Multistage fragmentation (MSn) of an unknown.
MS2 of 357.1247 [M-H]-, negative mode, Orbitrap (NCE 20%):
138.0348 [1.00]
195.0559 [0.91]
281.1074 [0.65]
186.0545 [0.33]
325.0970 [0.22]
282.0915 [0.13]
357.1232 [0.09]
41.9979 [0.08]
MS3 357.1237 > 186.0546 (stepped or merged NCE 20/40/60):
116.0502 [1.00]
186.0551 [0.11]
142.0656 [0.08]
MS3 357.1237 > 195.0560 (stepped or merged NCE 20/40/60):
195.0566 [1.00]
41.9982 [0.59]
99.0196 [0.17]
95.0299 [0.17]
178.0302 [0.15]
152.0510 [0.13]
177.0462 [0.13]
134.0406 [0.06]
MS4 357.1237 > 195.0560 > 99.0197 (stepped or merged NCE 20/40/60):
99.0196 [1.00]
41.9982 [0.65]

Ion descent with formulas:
C19H18FN2O4- -(C8H10FNO2)-> C11H8NO2-
C19H18FN2O4- -(C7H11FO3)-> C12H7N2O-
FORMULA	C19H19FN2O4
SMILES	COC(=O)C(Cc1ccccc1)NC(=O)CNC(=O)c1ccc(F)cc1
